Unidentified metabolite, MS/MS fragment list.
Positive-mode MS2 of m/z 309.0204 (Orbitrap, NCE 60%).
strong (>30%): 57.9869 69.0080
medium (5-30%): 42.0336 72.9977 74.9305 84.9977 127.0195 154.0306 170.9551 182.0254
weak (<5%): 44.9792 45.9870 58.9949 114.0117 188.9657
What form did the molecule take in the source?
[M+H]+
State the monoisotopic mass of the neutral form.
308.0135
Which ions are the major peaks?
182.0254 C6H6N4OS+, 154.0306 C5H6N4S+
Formula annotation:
C12H9ClN4O2S
Index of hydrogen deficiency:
10
Candidate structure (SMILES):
c1ccc(OCc2nn3c(=O)c(C)nnc3s2)c(Cl)c1
